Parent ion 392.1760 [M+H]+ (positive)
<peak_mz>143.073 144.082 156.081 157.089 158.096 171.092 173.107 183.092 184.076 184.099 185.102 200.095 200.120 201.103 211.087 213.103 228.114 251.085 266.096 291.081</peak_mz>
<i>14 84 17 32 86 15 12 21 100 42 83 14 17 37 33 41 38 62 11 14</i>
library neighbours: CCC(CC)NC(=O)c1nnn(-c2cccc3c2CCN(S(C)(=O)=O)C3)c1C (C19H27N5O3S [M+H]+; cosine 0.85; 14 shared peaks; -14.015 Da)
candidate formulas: C18H25N5O3S (+2.3 ppm), C14H24F2N7O2P (-2.5 ppm), C15H29ClF3N3OS (+3.9 ppm), C17H29NO7S (+5.8 ppm), C14H27ClN7O2P (+8.9 ppm); 98 CHNOPSFCl formulas within 10 ppm
formula: C18H25N5O3S
smiles: CCC(C)NC(=O)c1nnn(-c2cccc3c2CCN(S(C)(=O)=O)C3)c1C
instrument: Bruker timsTOF Pro 2
collision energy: 40 eV
ccs: 195.3
